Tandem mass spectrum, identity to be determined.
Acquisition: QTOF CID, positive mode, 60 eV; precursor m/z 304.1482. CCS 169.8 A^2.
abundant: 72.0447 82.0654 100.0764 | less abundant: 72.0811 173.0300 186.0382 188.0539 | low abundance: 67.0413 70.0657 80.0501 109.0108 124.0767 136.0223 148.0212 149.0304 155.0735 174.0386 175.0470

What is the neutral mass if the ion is [M+H]+? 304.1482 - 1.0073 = 303.1409 Da.
28 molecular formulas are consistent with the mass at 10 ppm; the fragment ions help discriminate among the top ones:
C16H21N3OS +1.3 ppm, 100%
C13H22FN3O2S -2.5 ppm, 87%
C14H26NO2PS -4.2 ppm, 86%
C13H19F2N3O3 +4.9 ppm, 97%
C7H20F2N7O2P +8.3 ppm, 95%
m/z 175.0470 unexplained by C13H19F2N3O3; explained by C16H21N3OS as C10H9NS+.
Consensus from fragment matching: C16H21N3OS (+1.3 ppm error, RDBE 8).
Subformula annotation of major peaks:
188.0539 C11H10NS+, loss of C5H12N2O
173.0300 C10H7NS+, loss of C6H15N2O
100.0764 C5H10NO+, loss of C11H12N2S
82.0654 C5H8N+, loss of C11H14N2OS
72.0447 C3H6NO+, loss of C13H16N2S
Substructure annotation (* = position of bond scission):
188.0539 *CCCC(*)c1nc2ccccc2s1
173.0300 *CCC(*)c1nc2ccccc2s1
100.0764 *CCC(=O)N(C)C
82.0654 *CN1CCCC1*
Candidate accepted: C(CN1CCCC1c1nc2ccccc2s1)C(=O)N(C)C, C16H21N3OS.
